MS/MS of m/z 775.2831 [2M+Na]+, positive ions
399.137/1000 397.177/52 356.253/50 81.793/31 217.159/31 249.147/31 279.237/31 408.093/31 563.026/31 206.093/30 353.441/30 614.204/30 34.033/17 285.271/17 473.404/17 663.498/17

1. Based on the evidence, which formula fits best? C19H22ClFN4O
2. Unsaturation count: 10
3. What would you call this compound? 1-[5-chloro-2-(propan-2-yl)pyrimidine-4-carbonyl]-N-(4-fluorophenyl)piperidin-4-amine
4. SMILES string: c1(C(C)C)ncc(Cl)c(C(=O)N2CCC(Nc3ccc(F)cc3)CC2)n1
5. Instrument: Bruker timsTOF Pro 2
6. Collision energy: 60 eV
7. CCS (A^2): 280.2
